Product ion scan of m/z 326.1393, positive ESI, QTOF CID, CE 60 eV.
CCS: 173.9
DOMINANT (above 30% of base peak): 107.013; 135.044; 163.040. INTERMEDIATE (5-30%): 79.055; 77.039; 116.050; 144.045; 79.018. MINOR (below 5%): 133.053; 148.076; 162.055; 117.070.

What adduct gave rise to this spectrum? [M+H]+
Can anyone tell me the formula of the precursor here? C19H20NO4+
For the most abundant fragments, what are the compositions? 163.040 C9H7O3+; 135.044 C8H7O2+; 107.013 C6H3O2+
Any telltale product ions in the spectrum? 77.039 = phenyl
Elemental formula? C19H19NO4
List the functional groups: amide; phenol; benzene ring
Putative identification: 1-(2,3-dihydro-1,4-benzodioxine-6-carbonyl)-4-methyl-1,2,3,4-tetrahydroquinolin-8-ol
Give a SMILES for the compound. CC1CCN(C(=O)c2ccc3c(c2)OCCO3)c2c(O)cccc21
